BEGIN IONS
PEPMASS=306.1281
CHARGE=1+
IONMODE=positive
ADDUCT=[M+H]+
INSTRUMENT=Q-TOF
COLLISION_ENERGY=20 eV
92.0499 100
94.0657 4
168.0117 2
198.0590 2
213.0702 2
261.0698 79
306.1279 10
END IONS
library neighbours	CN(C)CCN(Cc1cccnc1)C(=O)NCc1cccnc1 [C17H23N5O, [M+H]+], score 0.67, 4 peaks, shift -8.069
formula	C15H19N3O2S
precursor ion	C15H20N3O2S+
smiles	CN(C)S(=O)(=O)c1ccccc1CNCc1cccnc1
